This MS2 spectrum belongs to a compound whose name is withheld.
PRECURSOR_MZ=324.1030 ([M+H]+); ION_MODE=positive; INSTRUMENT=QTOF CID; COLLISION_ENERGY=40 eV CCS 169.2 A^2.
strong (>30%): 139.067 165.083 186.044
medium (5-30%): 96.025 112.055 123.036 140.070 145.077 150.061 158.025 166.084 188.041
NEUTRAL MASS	323.0949
FORMULA	C14H15ClFN5O
GROUPS	aniline nitrogen, pyridine, piperazine, aryl fluoride, aryl chloride
SMILES	c1ccnc(N2CCN(c3cnn(C)c(=O)c3Cl)CC2)c1F
